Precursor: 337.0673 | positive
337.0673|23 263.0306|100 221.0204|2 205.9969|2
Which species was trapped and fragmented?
[M+H]+
What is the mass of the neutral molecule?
336.0602
Possible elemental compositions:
C12H12ClF3N4O2 (-0.2 ppm), C15H16N2O3S2 (-0.6 ppm), C8H22ClN4O2PS2 (-3.0 ppm); 56 CHNOPSFCl formulas within 5 ppm
MolecularFormula:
C15H16N2O3S2
Peak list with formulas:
263.0306 C12H11N2OS2+
Assigned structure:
CCOC(=O)C1CCc2sc3ncnc(SCC(C)=O)c3c21
Instrument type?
Orbitrap ID-X
Which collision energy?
30% (normalized)
